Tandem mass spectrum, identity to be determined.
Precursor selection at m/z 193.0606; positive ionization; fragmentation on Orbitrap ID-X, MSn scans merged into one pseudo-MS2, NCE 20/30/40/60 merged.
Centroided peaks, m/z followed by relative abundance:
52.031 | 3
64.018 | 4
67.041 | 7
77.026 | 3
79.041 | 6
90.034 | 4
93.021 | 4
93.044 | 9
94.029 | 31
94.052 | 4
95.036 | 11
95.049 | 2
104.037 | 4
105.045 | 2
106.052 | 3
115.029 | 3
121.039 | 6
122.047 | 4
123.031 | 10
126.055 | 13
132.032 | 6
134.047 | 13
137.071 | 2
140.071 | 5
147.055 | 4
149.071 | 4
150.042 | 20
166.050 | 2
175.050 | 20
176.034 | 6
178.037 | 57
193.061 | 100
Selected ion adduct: [M+H]+. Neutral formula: C9H8N2O3. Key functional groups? carboxylic acid, methoxy, pyridine, pyrazole. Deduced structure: COc1cccc2c(C(=O)O)cnn12.
